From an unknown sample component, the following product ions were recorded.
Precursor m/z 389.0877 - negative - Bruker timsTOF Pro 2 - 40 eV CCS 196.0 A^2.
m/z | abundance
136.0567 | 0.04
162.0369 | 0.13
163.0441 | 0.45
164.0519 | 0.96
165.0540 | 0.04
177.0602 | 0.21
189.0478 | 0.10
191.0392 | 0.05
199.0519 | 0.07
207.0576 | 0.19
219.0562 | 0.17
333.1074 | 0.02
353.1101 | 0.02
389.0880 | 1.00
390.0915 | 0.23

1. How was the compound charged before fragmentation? [M-H]-
2. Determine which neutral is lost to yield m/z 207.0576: C10H8ClF
3. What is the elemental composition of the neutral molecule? C20H17ClF2N2O2
4. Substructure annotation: amide; lactam; benzene ring; aryl fluoride; aryl chloride
5. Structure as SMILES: O=C1CCc2cc(C(=O)NCC3(c4ccc(F)cc4Cl)CC3)c(F)cc2N1
6. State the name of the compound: N-{[1-(2-chloro-4-fluorophenyl)cyclopropyl]methyl}-7-fluoro-2-oxo-1,2,3,4-tetrahydroquinoline-6-carboxamide
